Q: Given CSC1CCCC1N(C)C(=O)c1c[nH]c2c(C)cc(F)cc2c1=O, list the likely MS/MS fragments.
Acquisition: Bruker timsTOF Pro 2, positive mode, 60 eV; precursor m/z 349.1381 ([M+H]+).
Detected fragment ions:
strong (>30%): 148.0566 176.0515 204.0466
medium (5-30%): 67.0547 98.0972 101.0394 115.0584 121.0457 128.0505 160.0565
weak (<5%): 136.0563 146.0409
Collision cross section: 180.5
